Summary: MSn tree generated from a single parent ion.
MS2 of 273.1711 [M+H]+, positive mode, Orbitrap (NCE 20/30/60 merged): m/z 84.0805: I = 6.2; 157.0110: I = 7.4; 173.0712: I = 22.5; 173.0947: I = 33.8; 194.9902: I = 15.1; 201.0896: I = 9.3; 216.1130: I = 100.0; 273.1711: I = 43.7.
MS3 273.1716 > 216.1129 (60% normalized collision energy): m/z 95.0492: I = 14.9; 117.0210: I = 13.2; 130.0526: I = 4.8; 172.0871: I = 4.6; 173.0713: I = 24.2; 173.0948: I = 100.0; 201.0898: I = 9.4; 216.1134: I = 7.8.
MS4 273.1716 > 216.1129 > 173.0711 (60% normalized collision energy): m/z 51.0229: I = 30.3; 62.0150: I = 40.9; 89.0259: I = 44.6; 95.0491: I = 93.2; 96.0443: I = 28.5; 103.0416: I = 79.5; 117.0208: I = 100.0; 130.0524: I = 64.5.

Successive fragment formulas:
C15H21N4O+ -(C3H7N)-> C12H14N3O+ -(C2H5N)-> C10H9N2O+
FORMULA	C15H20N4O
NAME	6-methoxy-3-methyl-2-(4-methylpiperazin-1-yl)quinoxaline
SMILES	COc1ccc2nc(N3CCN(C)CC3)c(C)nc2c1
